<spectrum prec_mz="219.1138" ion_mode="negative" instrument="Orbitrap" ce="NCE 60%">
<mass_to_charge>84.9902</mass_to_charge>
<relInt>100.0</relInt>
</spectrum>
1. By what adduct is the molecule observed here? [M-H]-
2. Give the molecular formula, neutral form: C12H16N2O2
